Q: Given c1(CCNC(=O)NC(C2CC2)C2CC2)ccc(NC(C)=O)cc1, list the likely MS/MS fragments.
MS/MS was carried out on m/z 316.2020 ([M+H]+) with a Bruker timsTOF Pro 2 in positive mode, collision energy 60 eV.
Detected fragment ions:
- intense, over 30%: 120.081 [C8H10N+],67.055 [C5H7+]
- moderate, 5 to 30%: 95.086 [C7H11+],93.070 [C7H9+],103.054 [C8H7+],79.055 [C6H7+],91.054 [C7H7+],77.039 [C6H5+],65.039 [C5H5+],118.066 [C8H8N+],93.057 [C6H7N+]
- faint, up to 5%: 119.072 [C8H9N+],94.065 [C6H8N+],121.067 [C8H9O+],117.058 [C8H7N+]
